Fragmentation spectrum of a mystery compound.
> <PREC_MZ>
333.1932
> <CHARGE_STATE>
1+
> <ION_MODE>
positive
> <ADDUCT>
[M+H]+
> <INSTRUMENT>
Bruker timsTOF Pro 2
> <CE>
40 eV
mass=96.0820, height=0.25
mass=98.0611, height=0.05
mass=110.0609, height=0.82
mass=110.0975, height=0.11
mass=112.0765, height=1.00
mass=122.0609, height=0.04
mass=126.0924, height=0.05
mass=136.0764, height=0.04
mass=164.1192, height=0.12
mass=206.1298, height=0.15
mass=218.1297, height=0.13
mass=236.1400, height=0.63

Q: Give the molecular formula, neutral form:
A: C17H24N4O3
Q: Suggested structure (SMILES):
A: Cc1nc(CN2CCCC(O)(Cc3nc(C4CC4)no3)C2)oc1C
